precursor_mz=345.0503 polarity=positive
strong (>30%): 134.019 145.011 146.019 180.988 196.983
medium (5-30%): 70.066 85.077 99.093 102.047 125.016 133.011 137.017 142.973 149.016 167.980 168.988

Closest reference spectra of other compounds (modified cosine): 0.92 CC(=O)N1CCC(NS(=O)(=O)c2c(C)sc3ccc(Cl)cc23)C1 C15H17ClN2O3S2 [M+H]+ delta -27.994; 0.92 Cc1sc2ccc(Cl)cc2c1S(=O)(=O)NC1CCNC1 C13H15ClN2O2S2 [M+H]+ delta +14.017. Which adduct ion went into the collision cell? [M+H]+. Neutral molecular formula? C14H17ClN2O2S2. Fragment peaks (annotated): 168.988 C8H6ClS+; 146.019 C9H6S+; 145.011 C9H5S+; 125.016 C7H6Cl+; 99.093 C5H11N2+. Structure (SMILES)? Cc1sc2ccc(Cl)cc2c1S(=O)(=O)N(C)C1CCNC1. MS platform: Bruker timsTOF Pro 2. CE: 60 eV. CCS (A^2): 176.3.
